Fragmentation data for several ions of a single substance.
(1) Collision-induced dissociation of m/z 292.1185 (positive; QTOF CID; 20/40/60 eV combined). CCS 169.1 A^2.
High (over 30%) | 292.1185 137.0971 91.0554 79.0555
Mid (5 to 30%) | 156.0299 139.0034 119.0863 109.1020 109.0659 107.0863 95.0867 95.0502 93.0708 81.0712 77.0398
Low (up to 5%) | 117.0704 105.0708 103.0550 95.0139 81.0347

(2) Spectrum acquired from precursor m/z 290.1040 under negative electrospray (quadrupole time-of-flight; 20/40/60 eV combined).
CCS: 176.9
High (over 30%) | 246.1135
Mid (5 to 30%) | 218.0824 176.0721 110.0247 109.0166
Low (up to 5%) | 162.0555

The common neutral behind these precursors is 291.1112 from 292.1185 as [M+H]+, 291.1113 from 290.1040 as [M-H]-.
FORMULA	C15H17NO5
FRAGMENTS	from the [M+H]+ precursor, 139.0034 C6H3O4+; 137.0971 C9H13O+; 107.0863 C8H11+; 91.0554 C7H7+; 79.0555 C6H7+
SMILES	O=C(O)c1ccc(C(=O)NC2C3CCOC3C23CCC3)o1
